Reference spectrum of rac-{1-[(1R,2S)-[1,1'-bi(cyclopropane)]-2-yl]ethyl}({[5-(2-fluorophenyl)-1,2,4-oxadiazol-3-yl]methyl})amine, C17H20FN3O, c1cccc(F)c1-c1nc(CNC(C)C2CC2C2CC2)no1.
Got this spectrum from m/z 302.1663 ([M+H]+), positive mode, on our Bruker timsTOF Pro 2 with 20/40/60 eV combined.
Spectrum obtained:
<pre>
65.0394 | 7,
67.0549 | 68,
77.0391 | 7,
79.0548 | 21,
81.0706 | 38,
82.0658 | 15,
83.0732 | 2,
91.0548 | 6,
93.0706 | 6,
95.0299 | 4,
95.0857 | 8,
107.0860 | 7,
109.1015 | 100,
123.0247 | 23,
138.1279 | 27,
163.1232 | 3,
194.0727 | 36,
302.1667 | 3
</pre>
CCS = 174.9
